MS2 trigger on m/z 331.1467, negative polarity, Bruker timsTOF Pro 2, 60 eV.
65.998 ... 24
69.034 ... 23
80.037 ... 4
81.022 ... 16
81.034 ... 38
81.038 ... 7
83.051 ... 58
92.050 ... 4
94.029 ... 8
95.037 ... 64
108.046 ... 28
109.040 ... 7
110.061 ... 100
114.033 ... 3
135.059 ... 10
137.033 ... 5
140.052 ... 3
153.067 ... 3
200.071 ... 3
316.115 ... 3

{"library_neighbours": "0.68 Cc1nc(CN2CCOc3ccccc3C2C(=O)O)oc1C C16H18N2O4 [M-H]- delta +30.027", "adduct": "[M-H]-", "neutral_mass": "332.1536", "candidate_formulas": "C10H23ClF2N6O2 (+0.2 ppm), C11H21FN8OS (-1.0 ppm), C18H21FN2O3 (+1.1 ppm), C15H25ClF4O (+2.9 ppm), C14H27ClF2O4 (-7.9 ppm); 51 CHNOPSFCl formulas within 10 ppm", "formula": "C18H21FN2O3", "smiles": "CCc1onc(C)c1C(=O)NCC1CCOC1c1ccc(F)cc1"}
